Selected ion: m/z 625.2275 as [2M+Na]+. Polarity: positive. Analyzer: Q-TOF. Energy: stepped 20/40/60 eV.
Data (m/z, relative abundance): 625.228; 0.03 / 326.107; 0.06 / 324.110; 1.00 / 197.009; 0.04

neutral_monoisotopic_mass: 301.1193. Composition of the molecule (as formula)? C13H20ClN3O3.
